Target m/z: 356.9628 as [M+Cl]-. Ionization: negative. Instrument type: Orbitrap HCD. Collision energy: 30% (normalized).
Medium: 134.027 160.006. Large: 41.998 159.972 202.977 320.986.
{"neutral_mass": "321.9946", "precursor_ion": "C11H12Cl3N2O3S-", "fragments": "320.986 C11H11Cl2N2O3S-, 202.977 C7H5Cl2N2O-, 159.972 C6H4Cl2N-, 134.027 C4H8NO2S-, 41.998 CNO-", "neutral_losses": "ClH (hydrogen chloride) to 320.986", "diagnostic_ions": "41.998 = cyanate", "formula": "C11H12Cl2N2O3S", "rdbe": "6", "groups": "urea, benzene ring, aryl chloride", "name": "1-(3,4-dichlorophenyl)-3-(1,1-dioxidotetrahydrothiophen-3-yl)urea", "smiles": "O=C(Nc1ccc(Cl)c(Cl)c1)NC1CCS(=O)(=O)C1"}
